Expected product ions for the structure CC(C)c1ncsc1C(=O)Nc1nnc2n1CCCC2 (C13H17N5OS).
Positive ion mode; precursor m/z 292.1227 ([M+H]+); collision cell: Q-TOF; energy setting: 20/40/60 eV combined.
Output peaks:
112.0221 : 14 = C5H6NS+ / 113.0298 : 16 = C5H7NS+ / 123.0306 : 17 = C4H3N4O+ / 128.0534 : 44 = C6H10NS+ / 137.0464 : 4 = C5H5N4O+ / 154.0326 : 7 = C7H8NOS+ / 165.0777 : 100 = C7H9N4O+ / 292.1234 : 58 = C13H18N5OS+
CCS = 169.3
